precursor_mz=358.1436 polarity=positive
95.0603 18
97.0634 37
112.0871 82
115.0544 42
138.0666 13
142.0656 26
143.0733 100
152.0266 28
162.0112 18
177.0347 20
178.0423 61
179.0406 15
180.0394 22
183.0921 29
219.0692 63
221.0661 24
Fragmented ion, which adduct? [M+H]+. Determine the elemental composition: C18H20ClN5O. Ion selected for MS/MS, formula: C18H21ClN5O+. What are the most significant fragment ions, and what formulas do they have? 219.0692 C12H12ClN2+, 183.0921 C12H11N2+, 138.0666 C6H8N3O+, 112.0871 C5H10N3+, 95.0603 C5H7N2+. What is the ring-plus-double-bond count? 11. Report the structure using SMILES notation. Cc1nn(-c2ccc(Cl)cc2)c(C)c1CC(=O)Nc1cc(C)nn1C. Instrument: Bruker timsTOF Pro 2. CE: 60 eV. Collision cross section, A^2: 193.9.
